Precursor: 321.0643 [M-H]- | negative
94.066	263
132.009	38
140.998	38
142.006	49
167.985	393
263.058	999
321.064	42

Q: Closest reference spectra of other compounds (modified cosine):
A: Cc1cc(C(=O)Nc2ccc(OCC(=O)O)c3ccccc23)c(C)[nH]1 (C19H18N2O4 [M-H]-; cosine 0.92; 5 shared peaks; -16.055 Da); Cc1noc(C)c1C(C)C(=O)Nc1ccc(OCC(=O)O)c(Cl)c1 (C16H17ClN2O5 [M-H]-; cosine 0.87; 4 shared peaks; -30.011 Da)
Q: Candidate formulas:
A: C9H7F5N8 (+0.6 ppm), C9H16F2O10 (+1.3 ppm), C15H15ClN2O4 (-1.4 ppm), C10H18ClF3N2O2S (-4.3 ppm), C12H16ClFN2O5 (-5.0 ppm); 42 CHNOPSFCl formulas within 5 ppm
Q: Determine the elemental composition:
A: C15H15ClN2O4
Q: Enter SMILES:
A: C(=O)(Nc1ccc(OCC(=O)O)c(Cl)c1)c1cc(C)[nH]c1C
Q: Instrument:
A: Orbitrap ID-X
Q: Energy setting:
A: NCE 20/30/60 merged
